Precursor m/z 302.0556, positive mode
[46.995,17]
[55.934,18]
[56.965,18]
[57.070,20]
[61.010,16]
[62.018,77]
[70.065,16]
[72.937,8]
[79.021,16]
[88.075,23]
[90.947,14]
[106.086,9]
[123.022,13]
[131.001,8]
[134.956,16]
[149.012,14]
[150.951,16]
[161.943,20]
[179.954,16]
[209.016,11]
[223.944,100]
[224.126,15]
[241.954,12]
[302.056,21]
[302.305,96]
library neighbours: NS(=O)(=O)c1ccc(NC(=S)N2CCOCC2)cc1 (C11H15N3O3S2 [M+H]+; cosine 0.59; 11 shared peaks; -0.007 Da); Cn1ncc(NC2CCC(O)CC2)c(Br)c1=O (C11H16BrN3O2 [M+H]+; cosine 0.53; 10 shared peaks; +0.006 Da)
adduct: [M+Na]+
candidate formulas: C14H14ClNO3 (+0.6 ppm), C13H6FN7 (-1.8 ppm), C15H9F4N (-2.6 ppm), C12H13N3O3S (-5.0 ppm); 20 CHNOPSFCl formulas within 5 ppm
formula: C14H14ClNO3
diagnostic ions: 57.070 = butyl cation
smiles: O=C(O)C1CC1C(=O)NC1CCc2c(Cl)cccc21
instrument: Orbitrap ID-X
collision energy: NCE 20/45/60 merged
